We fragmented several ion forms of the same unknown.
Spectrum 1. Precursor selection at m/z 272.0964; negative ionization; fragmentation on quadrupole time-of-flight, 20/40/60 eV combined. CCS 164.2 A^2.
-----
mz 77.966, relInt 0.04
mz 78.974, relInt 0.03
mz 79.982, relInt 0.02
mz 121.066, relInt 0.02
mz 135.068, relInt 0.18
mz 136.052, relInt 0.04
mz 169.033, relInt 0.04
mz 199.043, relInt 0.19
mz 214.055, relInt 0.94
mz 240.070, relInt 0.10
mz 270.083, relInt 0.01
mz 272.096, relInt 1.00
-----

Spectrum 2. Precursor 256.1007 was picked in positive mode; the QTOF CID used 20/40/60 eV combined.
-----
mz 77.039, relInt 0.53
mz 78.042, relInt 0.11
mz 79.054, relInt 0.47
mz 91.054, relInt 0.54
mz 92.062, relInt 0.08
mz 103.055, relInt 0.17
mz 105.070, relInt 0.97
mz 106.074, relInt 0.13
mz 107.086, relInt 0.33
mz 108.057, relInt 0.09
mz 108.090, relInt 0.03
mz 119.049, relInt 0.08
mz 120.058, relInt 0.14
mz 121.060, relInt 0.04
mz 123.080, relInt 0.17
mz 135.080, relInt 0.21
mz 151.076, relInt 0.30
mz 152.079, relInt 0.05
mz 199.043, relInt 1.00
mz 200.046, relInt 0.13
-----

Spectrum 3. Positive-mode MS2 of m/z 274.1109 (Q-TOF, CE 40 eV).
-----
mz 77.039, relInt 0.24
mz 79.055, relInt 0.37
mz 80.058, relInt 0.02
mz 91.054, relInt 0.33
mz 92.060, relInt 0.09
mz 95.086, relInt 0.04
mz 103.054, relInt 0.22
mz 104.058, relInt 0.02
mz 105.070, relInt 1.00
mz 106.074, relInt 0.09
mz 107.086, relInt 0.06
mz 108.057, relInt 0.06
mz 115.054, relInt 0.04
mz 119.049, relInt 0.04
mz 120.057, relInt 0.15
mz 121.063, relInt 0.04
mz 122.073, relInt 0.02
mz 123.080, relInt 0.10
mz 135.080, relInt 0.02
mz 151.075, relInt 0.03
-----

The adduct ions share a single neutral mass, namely 273.1037 from 272.0964 as [M-H]-, 273.1040 from 256.1007 as [M+H-H2O]+, 273.1036 from 274.1109 as [M+H]+.
1. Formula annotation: C12H19NO4S
2. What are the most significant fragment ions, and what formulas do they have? from the [M+H-H2O]+ precursor, 199.043 C9H11O3S+; 107.086 C8H11+; 105.070 C8H9+; 91.054 C7H7+; 77.039 C6H5+
3. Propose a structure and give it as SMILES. COc1cc(C)c(C)cc1S(=O)(=O)NCC(C)O
